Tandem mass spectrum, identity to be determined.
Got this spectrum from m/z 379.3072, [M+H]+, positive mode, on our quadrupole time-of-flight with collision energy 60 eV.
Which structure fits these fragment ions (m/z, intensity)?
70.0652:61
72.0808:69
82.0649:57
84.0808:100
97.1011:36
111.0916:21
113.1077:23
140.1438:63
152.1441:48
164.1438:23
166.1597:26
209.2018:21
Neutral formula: C21H38N4O2. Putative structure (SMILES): CC(=O)N1CCC(NC(=O)CN2CCCN(CC3CCCCC3)CC2)CC1.
